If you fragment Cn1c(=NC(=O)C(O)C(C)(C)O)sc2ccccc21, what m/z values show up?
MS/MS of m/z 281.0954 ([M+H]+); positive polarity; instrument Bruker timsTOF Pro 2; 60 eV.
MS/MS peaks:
ABUNDANT: 136.0221 148.0094 149.0298 150.0255 176.0043 191.0279
LESS ABUNDANT: 77.0396 78.0346 96.0035 104.0500 106.0296 108.0035 109.0111 121.0112 122.0061 123.0142 148.0226 163.0330 164.0171 165.0488
